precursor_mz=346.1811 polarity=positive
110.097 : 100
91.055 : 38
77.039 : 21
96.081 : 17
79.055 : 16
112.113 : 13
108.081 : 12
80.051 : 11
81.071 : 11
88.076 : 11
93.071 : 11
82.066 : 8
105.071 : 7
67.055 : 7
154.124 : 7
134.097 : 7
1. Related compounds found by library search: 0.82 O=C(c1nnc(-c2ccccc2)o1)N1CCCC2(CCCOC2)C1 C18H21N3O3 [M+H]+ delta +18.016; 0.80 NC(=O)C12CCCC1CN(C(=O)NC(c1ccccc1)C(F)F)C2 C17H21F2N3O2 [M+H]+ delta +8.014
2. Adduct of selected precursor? [M+H]+
3. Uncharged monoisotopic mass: 345.1722
4. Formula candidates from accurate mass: C15H27F4NOS (-3.3 ppm), C15H27N3O4S (+4.6 ppm), C13H29F2N3OS2 (+5.3 ppm), C9H28N7O3PS (+7.6 ppm); 44 CHNOPSFCl formulas within 10 ppm
5. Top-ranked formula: C15H27N3O4S
6. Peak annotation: 110.097 C7H12N+; 91.055 C7H7+; 77.039 C6H5+
7. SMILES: COCCN(CCC#N)S(=O)(=O)N1CCCC2(CCOCC2)C1
8. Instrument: Bruker timsTOF Pro 2
9. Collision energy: 60 eV
